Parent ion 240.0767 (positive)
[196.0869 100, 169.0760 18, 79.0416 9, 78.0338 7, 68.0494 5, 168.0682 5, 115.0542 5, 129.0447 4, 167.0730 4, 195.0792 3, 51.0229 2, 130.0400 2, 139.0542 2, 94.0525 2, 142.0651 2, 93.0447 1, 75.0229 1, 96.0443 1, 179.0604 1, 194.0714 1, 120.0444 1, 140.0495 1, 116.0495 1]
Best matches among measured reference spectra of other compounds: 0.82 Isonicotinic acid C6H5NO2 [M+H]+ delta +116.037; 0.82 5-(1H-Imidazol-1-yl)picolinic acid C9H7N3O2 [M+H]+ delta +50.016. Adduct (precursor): [M+H]+. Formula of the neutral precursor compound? C13H9N3O2. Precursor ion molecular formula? C13H10N3O2+. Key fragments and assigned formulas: 196.0869 C12H10N3+; 79.0416 C5H5N+; 78.0338 C5H4N+. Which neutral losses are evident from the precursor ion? CO2 (carbon dioxide) to 196.0869. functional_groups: carboxylic acid; benzene ring; pyridine; pyrazole. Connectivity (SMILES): O=C(O)c1ncccc1-n1ncc2ccccc21. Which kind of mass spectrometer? Orbitrap ID-X, MSn scans merged into one pseudo-MS2. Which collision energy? merged NCE 15/20/40/60.
